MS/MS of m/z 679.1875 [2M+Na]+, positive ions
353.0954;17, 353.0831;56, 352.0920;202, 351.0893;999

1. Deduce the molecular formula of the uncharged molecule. C16H16N4O2S
2. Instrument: Bruker timsTOF Pro 2
3. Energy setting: 20 eV
4. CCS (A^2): 242.9
